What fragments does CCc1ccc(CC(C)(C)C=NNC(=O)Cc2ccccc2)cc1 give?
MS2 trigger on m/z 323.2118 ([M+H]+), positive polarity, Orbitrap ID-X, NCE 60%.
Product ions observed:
# major, over 30%
91.0538 [C7H7+],119.0852 [C9H11+]
# moderate, 5 to 30%
117.0695 [C9H9+],129.0695 [C10H9+],131.0852 [C10H11+],144.0931 [C11H12+],145.1009 [C11H13+]
# minor, up to 5%
79.0539 [C6H7+],104.0617 [C8H8+],118.0647 [C8H8N+],143.0853 [C11H11+]
